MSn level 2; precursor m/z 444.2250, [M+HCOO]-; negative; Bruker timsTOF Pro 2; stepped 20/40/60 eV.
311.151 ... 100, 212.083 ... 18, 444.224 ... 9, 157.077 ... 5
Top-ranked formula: C21H29N5O3
Identify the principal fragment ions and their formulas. 311.151 C17H19N4O2-; 212.083 C12H10N3O-; 157.077 C10H9N2-
Which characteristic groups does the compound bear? amide; alcohol; urea; benzene ring; piperidine; pyrazole
Annotation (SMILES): Cc1nn(-c2ccccc2)cc1CNC(=O)N1CCCC(O)(CC(=O)N(C)C)C1
